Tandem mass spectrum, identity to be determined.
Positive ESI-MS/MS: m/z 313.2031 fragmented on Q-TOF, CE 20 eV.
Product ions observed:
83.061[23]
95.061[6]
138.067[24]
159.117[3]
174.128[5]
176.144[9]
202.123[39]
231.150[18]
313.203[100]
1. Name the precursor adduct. [M+H]+
2. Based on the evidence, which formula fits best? C18H24N4O
3. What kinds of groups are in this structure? urea; benzene ring; piperidine; pyrazole
4. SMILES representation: Cc1ccccc1C1CCN(C(=O)NCc2cnn(C)c2)CC1
